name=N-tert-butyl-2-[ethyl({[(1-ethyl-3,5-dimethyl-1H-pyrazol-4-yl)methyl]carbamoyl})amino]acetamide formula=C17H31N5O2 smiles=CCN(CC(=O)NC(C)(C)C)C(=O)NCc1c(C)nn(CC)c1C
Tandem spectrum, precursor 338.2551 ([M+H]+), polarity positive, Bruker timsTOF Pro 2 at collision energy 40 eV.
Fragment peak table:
strong (>30%): 137.108 [C8H13N2+]
medium (5-30%): 109.077 [C6H9N2+] 125.107 [C7H13N2+] 180.116 [C9H14N3O+]
weak (<5%): 129.067 [C5H9N2O2+] 159.149 [C8H19N2O+]
